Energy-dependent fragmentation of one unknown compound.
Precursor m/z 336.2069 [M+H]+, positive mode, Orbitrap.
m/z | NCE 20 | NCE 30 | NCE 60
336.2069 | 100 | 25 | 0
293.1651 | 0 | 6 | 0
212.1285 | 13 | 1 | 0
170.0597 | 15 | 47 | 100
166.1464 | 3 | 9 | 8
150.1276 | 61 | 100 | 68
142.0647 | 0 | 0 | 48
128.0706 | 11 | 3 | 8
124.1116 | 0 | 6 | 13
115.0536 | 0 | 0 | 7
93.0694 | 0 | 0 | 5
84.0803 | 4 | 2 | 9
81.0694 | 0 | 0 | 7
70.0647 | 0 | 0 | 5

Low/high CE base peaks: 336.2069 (C21H26N3O+) / 170.0597 (C11H8NO+).
fragments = 170.0597 C11H8NO+, 150.1276 C10H16N+, 142.0647 C10H8N+, 124.1116 C8H14N+
formula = C21H25N3O
smiles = Cc1ccnc2ccc(C(=O)N3CC(N4CC5CCCC5C4)C3)cc12
